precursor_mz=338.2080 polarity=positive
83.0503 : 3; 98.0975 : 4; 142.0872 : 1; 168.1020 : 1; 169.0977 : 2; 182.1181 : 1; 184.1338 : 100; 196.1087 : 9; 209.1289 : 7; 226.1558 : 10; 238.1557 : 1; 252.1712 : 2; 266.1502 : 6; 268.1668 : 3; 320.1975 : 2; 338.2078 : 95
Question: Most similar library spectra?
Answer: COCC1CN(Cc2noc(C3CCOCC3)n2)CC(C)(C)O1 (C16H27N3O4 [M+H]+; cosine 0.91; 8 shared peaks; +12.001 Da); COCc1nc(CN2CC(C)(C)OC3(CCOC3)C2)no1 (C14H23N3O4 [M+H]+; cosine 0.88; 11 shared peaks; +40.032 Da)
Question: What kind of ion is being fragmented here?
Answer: [M+H]+
Question: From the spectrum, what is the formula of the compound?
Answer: C17H27N3O4
Question: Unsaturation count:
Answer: 6
Question: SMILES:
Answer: CC1(C)CN(Cc2noc(C3CCOCC3)n2)CC2(CCOC2)O1
Question: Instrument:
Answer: Bruker timsTOF Pro 2
Question: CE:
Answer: 20 eV
Question: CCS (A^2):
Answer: 183.8
